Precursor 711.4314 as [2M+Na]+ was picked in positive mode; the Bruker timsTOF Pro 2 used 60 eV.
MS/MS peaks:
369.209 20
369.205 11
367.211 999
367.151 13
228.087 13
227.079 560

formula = C19H28N4O2
precursor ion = C38H56N8NaO4+
fragments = 367.211 C19H28N4NaO2+; 227.079 C11H12N2NaO2+
rdbe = 8
groups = amide; tertiary amine; urea; benzene ring; pyrrolidine
smiles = C1CC(N2CCCC2)CN1C(=O)NCCNC(=O)Cc1ccccc1
